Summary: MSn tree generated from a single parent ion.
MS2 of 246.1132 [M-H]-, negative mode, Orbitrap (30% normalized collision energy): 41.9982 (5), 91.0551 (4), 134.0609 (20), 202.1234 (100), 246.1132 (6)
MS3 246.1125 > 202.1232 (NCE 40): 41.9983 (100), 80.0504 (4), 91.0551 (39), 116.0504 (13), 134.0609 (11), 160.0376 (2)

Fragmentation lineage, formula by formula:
C14H16NO3- -(CO2)-> C13H16NO-
{"formula": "C14H17NO3", "smiles": "Cc1ccc(C(=O)N2CCCC(C(=O)O)C2)cc1"}
